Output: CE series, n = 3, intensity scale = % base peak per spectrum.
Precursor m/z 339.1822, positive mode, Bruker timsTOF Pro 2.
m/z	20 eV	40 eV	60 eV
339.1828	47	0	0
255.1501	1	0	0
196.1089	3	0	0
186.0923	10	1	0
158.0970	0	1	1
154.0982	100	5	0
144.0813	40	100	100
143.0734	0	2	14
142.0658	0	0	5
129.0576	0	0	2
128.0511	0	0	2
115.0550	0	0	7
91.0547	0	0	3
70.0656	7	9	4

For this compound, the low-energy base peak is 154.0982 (C7H12N3O+) and the high-energy base peak is 144.0813 (C10H10N+).
ADDUCT: [M+H]+
FORMULA: C19H22N4O2
SMILES: Cc1nc(C2CCCN2C(=O)CCc2c[nH]c3c(C)cccc23)no1
